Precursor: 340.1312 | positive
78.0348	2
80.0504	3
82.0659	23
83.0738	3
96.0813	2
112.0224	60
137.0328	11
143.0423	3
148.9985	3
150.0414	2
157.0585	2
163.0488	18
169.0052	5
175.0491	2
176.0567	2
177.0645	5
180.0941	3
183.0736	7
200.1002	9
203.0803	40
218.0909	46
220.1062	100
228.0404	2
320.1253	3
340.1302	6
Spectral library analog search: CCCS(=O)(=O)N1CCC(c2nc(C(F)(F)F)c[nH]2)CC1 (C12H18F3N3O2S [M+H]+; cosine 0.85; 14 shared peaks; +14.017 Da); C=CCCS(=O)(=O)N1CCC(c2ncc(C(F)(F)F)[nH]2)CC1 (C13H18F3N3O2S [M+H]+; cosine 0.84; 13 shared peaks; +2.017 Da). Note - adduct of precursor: [M+H]+. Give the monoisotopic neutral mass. 339.1228. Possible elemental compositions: C9H22N7O3PS (-0.9 ppm), C10H19ClF5N5 (-2.9 ppm), C13H20F3N3O2S (+3.2 ppm), C15H21N3O4S (-4.0 ppm), C14H21F3NO3P (+8.3 ppm); 61 CHNOPSFCl formulas within 10 ppm. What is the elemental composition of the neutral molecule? C13H20F3N3O2S. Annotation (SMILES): c1nc(C2CCN(S(=O)(=O)CC(C)C)CC2)[nH]c1C(F)(F)F. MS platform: Bruker timsTOF Pro 2. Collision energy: 40 eV. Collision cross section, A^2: 172.0.
